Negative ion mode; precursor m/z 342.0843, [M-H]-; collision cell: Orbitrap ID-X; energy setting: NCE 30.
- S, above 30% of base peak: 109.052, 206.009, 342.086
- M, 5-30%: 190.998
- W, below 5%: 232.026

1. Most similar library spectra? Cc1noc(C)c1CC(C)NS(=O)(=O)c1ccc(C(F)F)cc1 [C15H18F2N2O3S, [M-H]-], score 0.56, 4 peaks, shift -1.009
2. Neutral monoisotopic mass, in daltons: 343.0915
3. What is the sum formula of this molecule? C13H15F2N5O2S
4. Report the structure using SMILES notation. S(=O)(=O)(c1cccc(C(F)F)c1)N1CCN(c2ncn[nH]2)CC1
